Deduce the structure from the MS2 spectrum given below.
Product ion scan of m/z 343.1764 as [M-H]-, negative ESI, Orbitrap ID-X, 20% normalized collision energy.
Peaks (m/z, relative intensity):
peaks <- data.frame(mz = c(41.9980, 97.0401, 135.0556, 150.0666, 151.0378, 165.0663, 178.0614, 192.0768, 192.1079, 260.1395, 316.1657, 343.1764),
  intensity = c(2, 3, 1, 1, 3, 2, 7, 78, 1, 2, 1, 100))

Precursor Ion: C18H23N4O3-
Fragments: 192.0768 C9H10N3O2-, 178.0614 C8H8N3O2-
Formula: C18H24N4O3
Groups: amide, pyrimidine
Smiles: CCc1noc2nc(C)n(CC(=O)NCCC3=CCCCC3)c(=O)c12
